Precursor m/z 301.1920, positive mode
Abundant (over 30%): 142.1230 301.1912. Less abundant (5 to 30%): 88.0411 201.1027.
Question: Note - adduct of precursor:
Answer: [M+H-CH3OH]+
Question: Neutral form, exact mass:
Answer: 332.2100
Question: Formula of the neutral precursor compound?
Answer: C19H28N2O3
Question: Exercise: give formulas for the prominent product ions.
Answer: 201.1027 C12H13N2O+, 142.1230 C8H16NO+, 88.0411 C3H6NO2+
Question: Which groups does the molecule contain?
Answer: methoxy, urea, benzene ring
Question: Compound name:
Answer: N-(2-methoxy-2-phenylpropyl)-6-oxa-9-azaspiro[3.6]decane-9-carboxamide
Question: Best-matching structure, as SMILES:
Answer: COC(C)(CNC(=O)N1CCOCC2(CCC2)C1)c1ccccc1
Question: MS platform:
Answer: Bruker timsTOF Pro 2
Question: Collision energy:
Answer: 20 eV
Question: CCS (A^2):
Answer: 179.1
